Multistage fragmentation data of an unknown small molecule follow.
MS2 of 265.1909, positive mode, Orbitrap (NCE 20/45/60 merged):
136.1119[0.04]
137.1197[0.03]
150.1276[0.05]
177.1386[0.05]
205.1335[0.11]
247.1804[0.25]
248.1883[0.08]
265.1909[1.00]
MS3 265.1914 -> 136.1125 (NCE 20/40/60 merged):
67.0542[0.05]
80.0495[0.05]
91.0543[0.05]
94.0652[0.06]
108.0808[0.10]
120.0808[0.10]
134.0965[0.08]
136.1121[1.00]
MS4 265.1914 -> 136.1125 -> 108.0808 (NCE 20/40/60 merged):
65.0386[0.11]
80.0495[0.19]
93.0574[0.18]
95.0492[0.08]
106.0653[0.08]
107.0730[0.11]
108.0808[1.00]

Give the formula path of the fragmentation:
C15H25N2O2+ -(C6H11NO2)-> C9H14N+ -(C2H4)-> C7H10N+
Q: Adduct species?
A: [M+H]+
Q: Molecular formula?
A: C15H24N2O2
Q: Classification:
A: Lupin alkaloids / Matrine alkaloids
Q: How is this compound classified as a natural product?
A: Alkaloids / Lysine alkaloids
Q: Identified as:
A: Oxysophoridine
Q: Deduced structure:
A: C12C3CCC[N+]1([O-])CCCC2C1CCCC(=O)N1C3
Q: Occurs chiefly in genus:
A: Sophora
